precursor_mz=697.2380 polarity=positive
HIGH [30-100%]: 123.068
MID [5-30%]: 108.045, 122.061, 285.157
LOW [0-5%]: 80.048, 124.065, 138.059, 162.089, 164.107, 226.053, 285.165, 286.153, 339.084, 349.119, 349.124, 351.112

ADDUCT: [2M+H]+
FORMULA: C17H20N2O4S
RDBE: 9
GROUPS: amide, methoxy, aniline nitrogen, sulfonamide, benzene ring
SMILES: O=S(=O)(Nc1ccc(OC)cc1)c1c(C)cc(NC(C)=O)cc1C
INSTRUMENT: Bruker timsTOF Pro 2
COLLISION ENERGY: 40 eV
CCS: 256.4
